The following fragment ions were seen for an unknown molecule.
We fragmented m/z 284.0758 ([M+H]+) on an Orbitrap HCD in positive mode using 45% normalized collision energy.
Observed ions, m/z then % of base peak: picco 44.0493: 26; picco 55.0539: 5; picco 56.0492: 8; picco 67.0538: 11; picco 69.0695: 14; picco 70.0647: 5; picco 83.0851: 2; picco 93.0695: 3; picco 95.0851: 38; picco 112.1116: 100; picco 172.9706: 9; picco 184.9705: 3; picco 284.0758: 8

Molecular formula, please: C12H18BrN3. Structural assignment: CC1CCC(CNc2ccc(Br)cn2)NC1.
